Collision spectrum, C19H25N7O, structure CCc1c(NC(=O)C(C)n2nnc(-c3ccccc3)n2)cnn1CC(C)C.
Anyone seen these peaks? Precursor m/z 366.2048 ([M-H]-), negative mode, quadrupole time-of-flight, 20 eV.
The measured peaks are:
145.0520 100 C7H5N4-
366.2041 64 C19H24N7O-
117.0452 12 C7H5N2-
173.0836 9 C9H9N4-
338.1961 6
